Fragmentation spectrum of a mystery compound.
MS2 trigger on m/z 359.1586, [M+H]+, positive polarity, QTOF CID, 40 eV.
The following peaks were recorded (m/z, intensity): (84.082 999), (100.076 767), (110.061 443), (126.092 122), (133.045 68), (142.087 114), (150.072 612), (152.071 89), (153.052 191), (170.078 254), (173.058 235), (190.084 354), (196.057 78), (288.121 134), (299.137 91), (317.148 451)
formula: C17H21F3N2O3
smiles: CC(=O)N1CCCC(O)(C(=O)NCCc2ccccc2C(F)(F)F)C1
